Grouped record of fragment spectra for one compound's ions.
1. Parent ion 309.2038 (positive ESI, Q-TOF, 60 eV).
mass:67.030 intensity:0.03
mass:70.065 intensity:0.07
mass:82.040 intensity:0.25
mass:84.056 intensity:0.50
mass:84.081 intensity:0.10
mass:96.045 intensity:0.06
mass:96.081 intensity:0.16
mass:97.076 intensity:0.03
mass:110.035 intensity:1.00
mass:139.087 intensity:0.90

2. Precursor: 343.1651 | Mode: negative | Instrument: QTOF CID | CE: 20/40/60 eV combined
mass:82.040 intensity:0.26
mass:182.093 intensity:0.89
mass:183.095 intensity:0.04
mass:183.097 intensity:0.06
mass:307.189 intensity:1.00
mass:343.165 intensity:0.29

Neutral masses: 308.1965 from 309.2038 as [M+H]+, 308.1957 from 343.1651 as [M+Cl]-.
1. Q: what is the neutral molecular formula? C14H24N6O2
2. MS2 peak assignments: from the [M+Cl]- precursor, 307.189 C14H23N6O2-; 182.093 C8H12N3O2-; 82.040 C3H4N3-
3. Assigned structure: CC(C)n1nccc1NC(=O)NC1CCN(CC(N)=O)CC1
